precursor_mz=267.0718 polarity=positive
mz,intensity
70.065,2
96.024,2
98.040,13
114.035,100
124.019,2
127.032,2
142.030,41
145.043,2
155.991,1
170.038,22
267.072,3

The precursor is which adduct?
[M+H]+
Which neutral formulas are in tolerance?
C12H17Cl2FO (+1.8 ppm), C11H11FN4OS (+2.9 ppm), C10H16ClFN2OS (-4.0 ppm); 16 CHNOPSFCl formulas within 5 ppm
Which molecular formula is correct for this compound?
C11H11FN4OS
Determine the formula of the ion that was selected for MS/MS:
C11H12FN4OS+
Fragment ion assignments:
170.038 C6H8N3OS+; 98.040 C5H5FN+
Annotated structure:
CCCc1nnc(NC(=O)c2ccc(F)cn2)s1
Which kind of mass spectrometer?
Orbitrap ID-X
CE:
NCE 45%
